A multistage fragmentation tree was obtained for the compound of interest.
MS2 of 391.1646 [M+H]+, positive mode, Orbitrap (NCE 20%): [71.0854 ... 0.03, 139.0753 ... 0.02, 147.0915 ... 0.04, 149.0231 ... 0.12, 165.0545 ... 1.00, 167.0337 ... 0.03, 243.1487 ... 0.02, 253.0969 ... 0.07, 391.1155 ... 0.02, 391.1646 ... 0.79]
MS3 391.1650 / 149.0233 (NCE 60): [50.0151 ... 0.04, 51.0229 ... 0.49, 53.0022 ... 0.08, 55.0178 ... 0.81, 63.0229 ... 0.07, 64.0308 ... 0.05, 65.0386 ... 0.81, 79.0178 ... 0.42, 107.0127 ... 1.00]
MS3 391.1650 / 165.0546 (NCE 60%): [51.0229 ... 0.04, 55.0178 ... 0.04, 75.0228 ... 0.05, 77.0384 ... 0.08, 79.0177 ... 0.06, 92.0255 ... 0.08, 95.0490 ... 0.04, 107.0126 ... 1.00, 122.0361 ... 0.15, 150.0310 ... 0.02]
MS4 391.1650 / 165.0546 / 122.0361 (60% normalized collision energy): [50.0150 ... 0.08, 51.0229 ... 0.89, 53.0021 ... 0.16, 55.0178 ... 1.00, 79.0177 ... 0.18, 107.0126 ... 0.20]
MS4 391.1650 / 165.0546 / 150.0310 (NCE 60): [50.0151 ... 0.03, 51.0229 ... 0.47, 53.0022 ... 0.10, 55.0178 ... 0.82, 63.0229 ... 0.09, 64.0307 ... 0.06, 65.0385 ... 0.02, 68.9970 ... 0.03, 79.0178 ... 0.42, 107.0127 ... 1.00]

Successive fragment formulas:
C23H23N2O4+, minus C15H18N2O gives C8H5O3+
C23H23N2O4+, minus C14H14N2O gives C9H9O3+, minus C2H3O gives C7H6O2+
C23H23N2O4+, minus C14H14N2O gives C9H9O3+, minus CH3 gives C8H6O3+
formula: C23H22N2O4
smiles: COc1cccc(OC)c1C(=O)Nc1cccc(NC(=O)c2ccccc2C)c1
name: 2,6-dimethoxy-N-{3-[(2-methylbenzoyl)amino]phenyl}benzamide
